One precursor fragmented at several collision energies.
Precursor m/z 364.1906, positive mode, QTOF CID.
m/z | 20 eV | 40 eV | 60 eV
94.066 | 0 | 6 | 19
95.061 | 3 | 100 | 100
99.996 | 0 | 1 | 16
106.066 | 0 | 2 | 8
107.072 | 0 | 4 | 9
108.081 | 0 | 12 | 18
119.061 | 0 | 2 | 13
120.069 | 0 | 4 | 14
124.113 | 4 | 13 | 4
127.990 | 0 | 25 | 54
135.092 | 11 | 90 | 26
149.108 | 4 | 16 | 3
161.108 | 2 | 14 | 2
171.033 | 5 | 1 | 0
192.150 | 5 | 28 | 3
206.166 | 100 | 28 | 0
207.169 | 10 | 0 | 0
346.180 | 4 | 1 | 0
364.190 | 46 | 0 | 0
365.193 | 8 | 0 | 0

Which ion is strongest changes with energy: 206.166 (C12H20N3+) at the low end, 95.061 (C5H7N2+) at the high end.
- Adduct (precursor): [M+H]+
- Key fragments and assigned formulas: 206.166 C12H20N3+; 192.150 C11H18N3+; 161.108 C10H13N2+; 149.108 C9H13N2+; 135.092 C8H11N2+; 127.990 C5H3ClNO+; 124.113 C8H14N+; 120.069 C7H8N2+
- Neutral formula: C18H26ClN5O
- SMILES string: CCN1CCCC(CN(C)C(=O)c2cc(Cl)c[nH]2)C1c1cnn(C)c1
